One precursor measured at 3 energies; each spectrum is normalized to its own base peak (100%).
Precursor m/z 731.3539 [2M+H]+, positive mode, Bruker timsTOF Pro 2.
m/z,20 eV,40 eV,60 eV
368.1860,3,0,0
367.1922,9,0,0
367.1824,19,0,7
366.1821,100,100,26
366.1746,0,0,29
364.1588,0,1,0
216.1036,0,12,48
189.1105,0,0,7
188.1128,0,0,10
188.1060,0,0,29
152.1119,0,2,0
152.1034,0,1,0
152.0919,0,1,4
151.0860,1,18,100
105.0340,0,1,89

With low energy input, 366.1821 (C21H24N3O3+) is the prominent product ion; with high energy input, 151.0860 (C8H11N2O+) is.
What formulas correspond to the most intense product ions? 366.1821 C21H24N3O3+; 216.1036 C13H14NO2+; 188.1060 C12H14NO+; 151.0860 C8H11N2O+; 105.0340 C7H5O+
Formula: C21H23N3O3
Any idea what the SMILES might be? CC1CN(C(=O)C2CCN(C(=O)c3ccccc3)CC2)c2cccnc2O1
